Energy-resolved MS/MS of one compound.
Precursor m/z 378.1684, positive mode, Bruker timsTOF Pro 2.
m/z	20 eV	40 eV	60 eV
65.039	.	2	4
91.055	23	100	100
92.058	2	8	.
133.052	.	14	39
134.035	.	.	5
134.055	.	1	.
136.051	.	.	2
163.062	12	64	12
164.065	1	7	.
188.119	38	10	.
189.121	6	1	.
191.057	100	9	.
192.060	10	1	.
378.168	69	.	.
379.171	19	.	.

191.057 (C8H7N4O2+) is most intense at low collision energy but is overtaken by 91.055 (C7H7+) at high collision energy.
PRECURSOR_TYPE: [M+H]+
What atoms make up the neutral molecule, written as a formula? C19H19N7O2
SMILES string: Cc1cc(NC(=O)Cn2cnc3c(cnn3C)c2=O)n(Cc2ccccc2)n1
